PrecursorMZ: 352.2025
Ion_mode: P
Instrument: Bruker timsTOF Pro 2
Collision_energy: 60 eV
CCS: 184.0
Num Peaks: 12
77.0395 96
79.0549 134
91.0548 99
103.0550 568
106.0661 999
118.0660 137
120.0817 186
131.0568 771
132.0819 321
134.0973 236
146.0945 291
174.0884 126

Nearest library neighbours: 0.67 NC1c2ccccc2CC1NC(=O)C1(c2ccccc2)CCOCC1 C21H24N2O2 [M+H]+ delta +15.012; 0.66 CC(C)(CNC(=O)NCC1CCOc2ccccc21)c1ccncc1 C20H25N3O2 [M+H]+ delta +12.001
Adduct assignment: [M+H]+
Candidate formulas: C21H25N3O2 (+1.6 ppm), C10H25N9O5 (-7.5 ppm), C15H30ClN3O4 (+7.8 ppm); 34 CHNOPSFCl formulas within 10 ppm
MolecularFormula: C21H25N3O2
Determine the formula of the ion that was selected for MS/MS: C21H26N3O2+
Predicted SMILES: CC(=O)NC(CC(=O)N1CCN(C)c2ccccc2C1)c1ccccc1
